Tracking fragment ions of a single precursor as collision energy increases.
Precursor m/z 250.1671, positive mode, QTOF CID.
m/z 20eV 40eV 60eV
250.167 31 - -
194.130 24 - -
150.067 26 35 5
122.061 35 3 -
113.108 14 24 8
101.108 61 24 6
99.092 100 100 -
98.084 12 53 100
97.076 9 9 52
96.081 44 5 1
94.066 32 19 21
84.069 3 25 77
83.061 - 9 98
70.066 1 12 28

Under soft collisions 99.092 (C5H11N2+) leads; under hard collisions 98.084 (C5H10N2+) leads.
- Adduct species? [M+H]+
- State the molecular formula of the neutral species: C12H19N5O
- SMILES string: CC1CN(C(=O)Cn2cc(C3CC3)nn2)CCN1
